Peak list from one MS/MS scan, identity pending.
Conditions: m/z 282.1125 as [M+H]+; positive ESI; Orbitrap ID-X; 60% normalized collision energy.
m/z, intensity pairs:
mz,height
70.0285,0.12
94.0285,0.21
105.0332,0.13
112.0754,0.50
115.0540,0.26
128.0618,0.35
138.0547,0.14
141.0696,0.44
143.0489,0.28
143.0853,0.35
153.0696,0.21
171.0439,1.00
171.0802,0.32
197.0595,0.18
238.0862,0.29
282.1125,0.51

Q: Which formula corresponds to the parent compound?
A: C17H15NO3
Q: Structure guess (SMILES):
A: O=c1cc(N2CCOCC2)oc2c1ccc1ccccc12
